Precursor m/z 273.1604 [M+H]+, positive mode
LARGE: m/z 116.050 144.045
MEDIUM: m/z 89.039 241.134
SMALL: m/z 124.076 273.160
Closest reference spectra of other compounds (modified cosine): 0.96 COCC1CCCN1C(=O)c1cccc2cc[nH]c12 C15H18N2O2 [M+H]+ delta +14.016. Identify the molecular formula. C16H20N2O2. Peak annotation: 241.134 C15H17N2O+; 144.045 C9H6NO+; 116.050 C8H6N+. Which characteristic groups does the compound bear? amide, methoxy, benzene ring, indole, piperidine. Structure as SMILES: COC1(C)CCCN(C(=O)c2ccc3[nH]ccc3c2)C1. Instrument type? Bruker timsTOF Pro 2. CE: stepped 20/40/60 eV. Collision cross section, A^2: 163.5.
